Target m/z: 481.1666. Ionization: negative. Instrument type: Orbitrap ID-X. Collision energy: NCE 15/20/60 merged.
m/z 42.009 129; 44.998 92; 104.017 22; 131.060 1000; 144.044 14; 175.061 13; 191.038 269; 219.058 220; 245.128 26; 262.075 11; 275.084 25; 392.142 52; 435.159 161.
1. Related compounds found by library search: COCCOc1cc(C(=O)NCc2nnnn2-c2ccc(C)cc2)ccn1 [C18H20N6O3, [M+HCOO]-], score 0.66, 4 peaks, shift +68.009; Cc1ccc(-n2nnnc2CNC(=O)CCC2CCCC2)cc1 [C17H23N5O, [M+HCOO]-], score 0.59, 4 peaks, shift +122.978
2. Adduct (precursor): [M+HCOO]-
3. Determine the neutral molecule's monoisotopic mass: 436.1681
4. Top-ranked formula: C22H24N6O2S
5. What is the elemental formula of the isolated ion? C23H25N6O4S-
6. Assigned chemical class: Organoheterocyclic compounds > Azoles > Tetrazoles
7. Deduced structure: COc1ccc2c(CCNC(=O)C(C)Sc3nnnn3-c3cccc(C)c3)c[nH]c2c1
